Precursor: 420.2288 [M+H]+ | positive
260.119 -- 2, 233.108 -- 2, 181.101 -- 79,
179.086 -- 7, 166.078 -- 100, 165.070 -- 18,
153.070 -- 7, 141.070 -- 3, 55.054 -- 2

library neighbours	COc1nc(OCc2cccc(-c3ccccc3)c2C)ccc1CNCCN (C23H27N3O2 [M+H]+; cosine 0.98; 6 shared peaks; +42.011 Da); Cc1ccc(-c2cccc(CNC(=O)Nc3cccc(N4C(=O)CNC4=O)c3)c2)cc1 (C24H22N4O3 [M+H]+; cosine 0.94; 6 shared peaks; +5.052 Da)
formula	C25H29N3O3
precursor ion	C25H30N3O3+
fragments	181.101 C14H13+; 179.086 C14H11+; 166.078 C13H10+; 165.070 C13H9+; 153.070 C12H9+
rdbe	13
smiles	COc1nc(OCc2cccc(-c3ccccc3)c2C)ccc1CNCCNC(C)=O
instrument	Orbitrap ID-X
collision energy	NCE 60
